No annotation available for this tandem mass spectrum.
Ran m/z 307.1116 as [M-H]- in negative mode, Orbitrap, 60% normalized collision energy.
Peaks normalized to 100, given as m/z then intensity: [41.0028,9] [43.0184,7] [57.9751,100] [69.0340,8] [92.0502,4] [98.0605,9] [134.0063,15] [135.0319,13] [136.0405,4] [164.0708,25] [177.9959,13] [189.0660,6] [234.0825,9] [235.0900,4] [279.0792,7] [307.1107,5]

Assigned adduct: [M-H]-. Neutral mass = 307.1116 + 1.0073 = 308.1189 Da.
There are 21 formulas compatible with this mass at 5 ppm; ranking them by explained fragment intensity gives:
C15H20N2O3S -1.9 ppm, 98%
C9H21N6O2PS +1.4 ppm, 90%
C8H17FN8O2S +3.1 ppm, 88%
The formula C15H20N2O3S best accounts for the observed fragments, at -1.9 ppm and RDBE 7.
Going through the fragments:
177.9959 C8H4NO2S-, loss of C7H15NO
164.0708 C9H10NO2-, loss of C6H9NOS
135.0319 C7H5NO2-, loss of C8H14NOS
134.0063 C7H4NS-, loss of C8H15NO3
98.0605 C5H8NO-, loss of C10H11NO2S
57.9751 CNS-, loss of C14H19NO3
41.0028 C2HO-, loss of C13H18N2O2S
Pieces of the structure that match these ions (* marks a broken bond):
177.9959 *OC(=O)c1ccc(NC(*)=S)cc1
164.0708 *Nc1ccc(C(=O)OCC)cc1
135.0319 *Nc1ccc(C(=O)O*)cc1
134.0063 *C(=S)Nc1ccc(*)cc1
Candidate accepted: CCOC(=O)c1ccc(NC(=S)N2CCC(O)CC2)cc1, C15H20N2O3S.
